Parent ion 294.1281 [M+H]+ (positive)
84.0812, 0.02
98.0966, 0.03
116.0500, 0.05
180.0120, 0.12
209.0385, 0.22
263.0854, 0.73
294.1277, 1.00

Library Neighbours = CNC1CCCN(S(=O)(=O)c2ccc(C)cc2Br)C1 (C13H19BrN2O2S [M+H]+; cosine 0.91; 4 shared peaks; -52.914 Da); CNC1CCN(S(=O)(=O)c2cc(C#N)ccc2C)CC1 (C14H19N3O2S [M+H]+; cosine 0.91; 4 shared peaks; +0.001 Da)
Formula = C14H19N3O2S
Smiles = c1cc(C#N)cc(C)c1S(=O)(=O)N1CCCC1CNC
Instrument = Bruker timsTOF Pro 2
Collision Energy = 20 eV
